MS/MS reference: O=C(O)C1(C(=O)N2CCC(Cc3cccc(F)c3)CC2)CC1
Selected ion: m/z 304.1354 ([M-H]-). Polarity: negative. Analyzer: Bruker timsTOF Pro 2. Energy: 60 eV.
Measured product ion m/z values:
163.093[6](C11H12F-) 161.077[17](C11H10F-) 159.061[5](C11H8F-) 146.053[7](C10H7F-) 135.061[100](C9H8F-) 133.046[42](C9H6F-) 115.054[17](C9H7-) 113.038[3](C9H5-) 109.046[46](C7H6F-) 95.030[5](C6H4F-) 89.040[12](C7H5-) 84.046[4](C4H6NO-)
